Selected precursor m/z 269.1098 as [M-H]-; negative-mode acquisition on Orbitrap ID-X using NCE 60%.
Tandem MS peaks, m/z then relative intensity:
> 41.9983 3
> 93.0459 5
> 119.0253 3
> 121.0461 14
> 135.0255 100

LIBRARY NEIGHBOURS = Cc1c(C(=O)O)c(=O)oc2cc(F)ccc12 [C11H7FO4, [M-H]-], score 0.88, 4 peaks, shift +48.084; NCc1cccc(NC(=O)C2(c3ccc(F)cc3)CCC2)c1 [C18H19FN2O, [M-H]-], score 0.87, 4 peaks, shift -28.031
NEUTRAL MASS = 270.1168
FORMULA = C16H15FN2O
PRECURSOR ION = C16H14FN2O-
SMILES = O=C(Nc1ccncc1)C1(c2ccc(F)cc2)CCC1
